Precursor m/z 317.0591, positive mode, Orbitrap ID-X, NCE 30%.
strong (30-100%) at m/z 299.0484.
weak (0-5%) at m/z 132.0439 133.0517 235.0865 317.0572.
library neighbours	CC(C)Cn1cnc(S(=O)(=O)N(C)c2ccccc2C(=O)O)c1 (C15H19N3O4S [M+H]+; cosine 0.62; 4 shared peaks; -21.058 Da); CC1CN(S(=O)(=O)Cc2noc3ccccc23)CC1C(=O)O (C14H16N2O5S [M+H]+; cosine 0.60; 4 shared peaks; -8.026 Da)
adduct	[M+H]+
candidate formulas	C15H12N2O4S (+0.1 ppm), C7H13F5N2O4S (+0.6 ppm), C7H14ClFN6O3S (-0.8 ppm), C15H10ClFN4O (-2.8 ppm); 41 CHNOPSFCl formulas within 5 ppm
formula	C15H12N2O4S
neutral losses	H2O (water) to 299.0484
rdbe	11
smiles	CN(C1=NS(=O)(=O)c2ccccc21)c1ccccc1C(=O)O
name	2-[(1,1-dioxido-1,2-benzisothiazol-3-yl)(methyl)amino]benzoic acid
